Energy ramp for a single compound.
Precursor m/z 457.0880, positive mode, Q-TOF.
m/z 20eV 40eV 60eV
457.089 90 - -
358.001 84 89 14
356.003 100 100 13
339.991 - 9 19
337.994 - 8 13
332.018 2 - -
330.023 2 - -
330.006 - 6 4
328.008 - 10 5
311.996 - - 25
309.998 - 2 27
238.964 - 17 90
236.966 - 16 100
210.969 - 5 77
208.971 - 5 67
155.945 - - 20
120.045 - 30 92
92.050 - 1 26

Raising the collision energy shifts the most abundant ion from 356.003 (C16H11BrN3O2+) to 236.966 (C9H6BrN2O+).
{"adduct": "[M+H]+", "fragments": "356.003 C16H11BrN3O2+; 337.994 C16H9BrN3O+; 328.008 C15H11BrN3O+; 309.998 C15H9BrN3+; 236.966 C9H6BrN2O+; 208.971 C8H6BrN2+; 120.045 C7H6NO+; 92.050 C6H6N+", "formula": "C21H21BrN4O3", "smiles": "O=C(NCC1CCCO1)c1ccccc1NCc1cc(=O)n2cc(Br)ccc2n1", "name": "2-[({7-bromo-4-oxo-4H-pyrido[1,2-a]pyrimidin-2-yl}methyl)amino]-N-[(oxolan-2-yl)methyl]benzamide"}
